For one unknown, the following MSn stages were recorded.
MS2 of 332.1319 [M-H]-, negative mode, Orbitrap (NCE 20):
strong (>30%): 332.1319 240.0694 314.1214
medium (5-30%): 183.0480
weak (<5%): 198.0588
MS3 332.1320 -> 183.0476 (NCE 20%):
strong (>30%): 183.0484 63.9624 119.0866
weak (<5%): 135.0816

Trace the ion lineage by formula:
C18H22NO3S- -(C9H11NO)-> C9H11O2S-
Top-ranked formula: C18H23NO3S
Structural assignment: Cc1cc(C)c(S(=O)(=O)NCC(O)Cc2ccccc2)cc1C
